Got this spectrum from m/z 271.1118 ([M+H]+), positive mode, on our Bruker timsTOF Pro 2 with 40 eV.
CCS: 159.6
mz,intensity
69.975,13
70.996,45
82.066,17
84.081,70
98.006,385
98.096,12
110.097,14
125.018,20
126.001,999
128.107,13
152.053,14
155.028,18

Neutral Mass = 270.1038
Precursor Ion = C12H19N2O3S+
Fragments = 126.001 C5H4NOS+, 98.006 C4H4NS+, 84.081 C5H10N+
Formula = C12H18N2O3S
Rdbe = 5
Groups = amide, alcohol, morpholine
Name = [6,6-dimethyl-4-(5-methyl-1,2-thiazole-3-carbonyl)morpholin-2-yl]methanol
Smiles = Cc1cc(C(=O)N2CC(CO)OC(C)(C)C2)ns1
